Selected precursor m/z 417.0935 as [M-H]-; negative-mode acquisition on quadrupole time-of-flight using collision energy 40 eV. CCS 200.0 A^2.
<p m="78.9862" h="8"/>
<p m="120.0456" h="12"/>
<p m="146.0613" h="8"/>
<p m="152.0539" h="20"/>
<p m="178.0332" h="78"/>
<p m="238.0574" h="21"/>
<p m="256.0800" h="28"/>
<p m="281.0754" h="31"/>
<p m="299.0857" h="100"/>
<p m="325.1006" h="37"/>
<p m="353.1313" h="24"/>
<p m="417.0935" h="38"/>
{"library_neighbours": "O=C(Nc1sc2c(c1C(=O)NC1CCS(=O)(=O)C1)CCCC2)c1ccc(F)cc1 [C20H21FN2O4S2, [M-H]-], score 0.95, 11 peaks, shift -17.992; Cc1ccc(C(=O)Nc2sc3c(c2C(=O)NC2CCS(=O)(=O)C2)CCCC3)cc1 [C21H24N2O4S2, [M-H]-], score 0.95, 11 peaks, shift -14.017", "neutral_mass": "418.1021", "candidate_formulas": "C15H14F4N6O4 (-1.2 ppm), C20H22N2O4S2 (-3.2 ppm), C13H22ClF2N4O5P (+5.6 ppm), C18H25ClFN2O2PS (-9.4 ppm); 255 CHNOPSFCl formulas within 10 ppm", "formula": "C20H22N2O4S2", "fragments": "325.1006 C18H17N2O2S-; 299.0857 C16H15N2O2S-; 178.0332 C9H8NOS-", "groups": "amide, sulfone, benzene ring, thiophene", "smiles": "O=C(Nc1sc2c(c1C(=O)NC1CCS(=O)(=O)C1)CCCC2)c1ccccc1", "name": "2-benzamido-N-(1,1-dioxo-1lambda6-thiolan-3-yl)-4,5,6,7-tetrahydro-1-benzothiophene-3-carboxamide"}
